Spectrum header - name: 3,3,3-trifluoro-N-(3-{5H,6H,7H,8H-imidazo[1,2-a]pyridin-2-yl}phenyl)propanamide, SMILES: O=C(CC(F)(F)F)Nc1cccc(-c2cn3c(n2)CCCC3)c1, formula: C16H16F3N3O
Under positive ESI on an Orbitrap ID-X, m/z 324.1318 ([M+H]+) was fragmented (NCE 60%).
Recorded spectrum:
    (186.116, 51) C12H14N2+
    (197.108, 37) C13H13N2+
    (213.127, 100)
    (240.114, 71) C14H14N3O+
    (282.086, 27) C13H11F3N3O+
    (283.094, 33) C13H12F3N3O+
    (304.127, 23) C16H16F2N3O+
    (324.133, 45) C16H17F3N3O+
